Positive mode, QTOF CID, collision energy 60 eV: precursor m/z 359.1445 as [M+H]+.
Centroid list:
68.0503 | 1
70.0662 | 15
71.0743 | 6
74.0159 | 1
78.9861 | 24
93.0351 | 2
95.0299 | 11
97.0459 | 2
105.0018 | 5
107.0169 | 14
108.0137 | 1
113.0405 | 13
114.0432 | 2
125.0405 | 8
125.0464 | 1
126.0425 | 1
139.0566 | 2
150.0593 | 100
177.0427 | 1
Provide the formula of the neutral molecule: C16H23FN2O4S
2D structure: CCC(CNC(=O)N1CCS(=O)(=O)CC1C)Oc1cccc(F)c1
